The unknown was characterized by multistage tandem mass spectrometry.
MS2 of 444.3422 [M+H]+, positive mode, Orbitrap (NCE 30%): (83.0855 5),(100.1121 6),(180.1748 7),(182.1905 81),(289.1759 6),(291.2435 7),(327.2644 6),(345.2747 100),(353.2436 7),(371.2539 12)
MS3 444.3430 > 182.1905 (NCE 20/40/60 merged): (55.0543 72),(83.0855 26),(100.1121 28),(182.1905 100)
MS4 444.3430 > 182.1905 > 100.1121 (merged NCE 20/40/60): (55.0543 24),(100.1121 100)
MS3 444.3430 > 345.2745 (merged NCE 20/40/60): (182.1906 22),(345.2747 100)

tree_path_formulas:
C23H46N3O5+ -(C11H22N2O5)-> C12H24N+ -(C6H10)-> C6H14N+
C23H46N3O5+ -(C5H9NO)-> C18H37N2O4+
Q: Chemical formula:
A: C23H45N3O5
Q: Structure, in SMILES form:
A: CC(C)(C)NC(=O)N(CCCCCCN1CC(O)C(O)C(O)C1CO)C1CCCCC1
